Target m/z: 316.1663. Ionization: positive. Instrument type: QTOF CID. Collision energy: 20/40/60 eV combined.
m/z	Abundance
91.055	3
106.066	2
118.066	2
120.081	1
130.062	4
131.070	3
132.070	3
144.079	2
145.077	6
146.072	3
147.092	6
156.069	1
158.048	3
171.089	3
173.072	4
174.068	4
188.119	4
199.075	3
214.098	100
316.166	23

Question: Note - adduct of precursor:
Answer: [M+H]+
Question: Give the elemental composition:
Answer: C17H21N3O3
Question: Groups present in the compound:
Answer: amide; benzene ring; pyrazole
Question: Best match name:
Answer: 2-(1,3-dioxan-2-yl)-N-[3-methyl-1-(2-methylphenyl)-1H-pyrazol-5-yl]acetamide
Question: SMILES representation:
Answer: Cc1cc(NC(=O)CC2OCCCO2)n(-c2ccccc2C)n1
